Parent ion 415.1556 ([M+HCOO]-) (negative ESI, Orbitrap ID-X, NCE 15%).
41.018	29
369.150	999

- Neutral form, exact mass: 370.1576
- Which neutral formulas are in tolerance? C18H22N6OS (-0.5 ppm), C10H26N8O3S2 (+1.3 ppm), C20H23ClN4O (+3.7 ppm), C11H24F5N4O2P (+4.6 ppm); 46 CHNOPSFCl formulas within 5 ppm
- Anyone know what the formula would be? C18H22N6OS
- Annotate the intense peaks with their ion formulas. 369.150 C18H21N6OS-
- SMILES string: c1nc(N2CCN(C(=O)c3cn[nH]c3C(C)(C)C)CC2)c2ccsc2n1
